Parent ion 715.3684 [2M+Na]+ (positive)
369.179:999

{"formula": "C19H26N2O4", "precursor_ion": "C38H52N4NaO8+", "fragments": "369.179 C19H26N2NaO4+", "instrument": "Bruker timsTOF Pro 2", "collision_energy": "40 eV", "ccs": "254.6"}
